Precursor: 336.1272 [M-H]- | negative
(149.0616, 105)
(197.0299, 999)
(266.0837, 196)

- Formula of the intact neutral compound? C17H23NO4S
- SMILES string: c1c(S(=O)(=O)NC2C3CCOC3C2(C)C)ccc2c1CC(C)O2
- Instrument: Bruker timsTOF Pro 2
- Collision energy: 40 eV
- Collision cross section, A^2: 182.6
